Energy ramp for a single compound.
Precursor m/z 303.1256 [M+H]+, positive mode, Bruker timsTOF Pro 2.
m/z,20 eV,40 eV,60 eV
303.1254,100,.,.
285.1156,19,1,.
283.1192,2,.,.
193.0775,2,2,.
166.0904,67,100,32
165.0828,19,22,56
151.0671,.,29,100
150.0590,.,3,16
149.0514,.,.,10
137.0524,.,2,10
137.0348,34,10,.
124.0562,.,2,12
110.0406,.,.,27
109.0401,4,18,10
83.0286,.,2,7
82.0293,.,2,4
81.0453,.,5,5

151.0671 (C8H8FN2+) becomes the base peak at high energy, while 303.1254 (C15H16FN4O2+) holds that role at low energy.
Fragment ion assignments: 285.1156 C15H14FN4O+, 166.0904 C9H11FN2+, 165.0828 C9H10FN2+, 151.0671 C8H8FN2+, 150.0590 C8H7FN2+, 149.0514 C8H6FN2+, 137.0348 C6H5N2O2+, 124.0562 C7H7FN+
Which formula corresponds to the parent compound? C15H15FN4O2
What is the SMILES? COc1ccc(C(=O)N2CCN(C)c3ccc(F)cc32)nn1
